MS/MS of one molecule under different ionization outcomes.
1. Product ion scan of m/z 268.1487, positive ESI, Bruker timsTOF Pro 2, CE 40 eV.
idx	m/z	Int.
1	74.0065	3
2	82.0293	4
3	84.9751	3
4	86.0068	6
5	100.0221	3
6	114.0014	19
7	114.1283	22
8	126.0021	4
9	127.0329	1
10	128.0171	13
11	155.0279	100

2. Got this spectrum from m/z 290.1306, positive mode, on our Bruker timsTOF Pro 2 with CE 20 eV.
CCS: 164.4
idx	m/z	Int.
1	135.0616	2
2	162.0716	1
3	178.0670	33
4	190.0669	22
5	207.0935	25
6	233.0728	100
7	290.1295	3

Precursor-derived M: 267.1414 from 268.1487 as [M+H]+; 267.1414 from 290.1306 as [M+Na]+.
{"formula": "C13H21N3OS", "fragments": "from the [M+H]+ precursor, 155.0279 C6H7N2OS+; 128.0171 C5H6NOS+; 126.0021 C5H4NOS+; 114.1283 C7H16N+; 82.0293 C4H4NO+", "smiles": "N1(C(=O)c2c(C)nsc2NC)CCCC(C)CC1"}
